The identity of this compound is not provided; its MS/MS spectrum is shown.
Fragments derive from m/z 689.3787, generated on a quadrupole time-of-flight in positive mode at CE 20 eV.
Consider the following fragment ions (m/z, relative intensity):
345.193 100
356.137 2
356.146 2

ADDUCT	[2M+H]+
NEUTRAL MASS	344.1848
FORMULA	C18H24N4O3
NAME	1-methyl-N-(4-{[(3-methylbutan-2-yl)carbamoyl]methoxy}phenyl)-1H-pyrazole-4-carboxamide
SMILES	CC(C)C(C)NC(=O)COc1ccc(NC(=O)c2cnn(C)c2)cc1
